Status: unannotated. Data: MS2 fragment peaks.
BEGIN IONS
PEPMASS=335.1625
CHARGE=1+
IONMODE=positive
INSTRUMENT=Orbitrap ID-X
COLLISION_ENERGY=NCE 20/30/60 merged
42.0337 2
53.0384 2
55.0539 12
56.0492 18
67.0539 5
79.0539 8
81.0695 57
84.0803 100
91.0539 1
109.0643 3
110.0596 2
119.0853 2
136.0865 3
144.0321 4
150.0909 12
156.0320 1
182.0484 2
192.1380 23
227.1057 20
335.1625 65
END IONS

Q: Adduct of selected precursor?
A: [M+H]+
Q: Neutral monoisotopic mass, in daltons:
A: 334.1560
Q: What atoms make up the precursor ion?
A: C17H24ClN4O+
Q: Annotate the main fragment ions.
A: 227.1057 C10H16ClN4+; 192.1380 C12H18NO+; 84.0803 C5H10N+; 81.0695 C6H9+; 56.0492 C3H6N+
Q: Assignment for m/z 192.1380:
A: C12H18NO+
Q: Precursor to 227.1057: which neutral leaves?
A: C7H8O
Q: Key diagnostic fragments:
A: 84.0803 = tetrahydropyridinium (piperidine type)
Q: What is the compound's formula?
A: C17H23ClN4O
Q: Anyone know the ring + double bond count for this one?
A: 8
Q: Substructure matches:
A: amide; aniline nitrogen; piperidine; pyrimidine; aryl chloride
Q: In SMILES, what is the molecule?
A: CN(c1ncc(Cl)cn1)C1CCN(C(=O)C2CC=CCC2)CC1
